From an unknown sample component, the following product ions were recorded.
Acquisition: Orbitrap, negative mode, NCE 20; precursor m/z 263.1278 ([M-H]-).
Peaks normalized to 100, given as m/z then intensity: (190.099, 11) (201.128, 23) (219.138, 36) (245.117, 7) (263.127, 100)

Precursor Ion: C15H19O4-
Fragments: 219.138 C14H19O2-; 201.128 C14H17O-; 190.099 C12H14O2-
Neutral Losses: CO2 (carbon dioxide) to 219.138
Formula: C15H20O4
Np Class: Terpenoids; Sesquiterpenoids; Eudesmane sesquiterpenoids
Smiles: C12C(C)=CCC(O)C1(C)CC(O)C1C(=C)C(=O)OC12
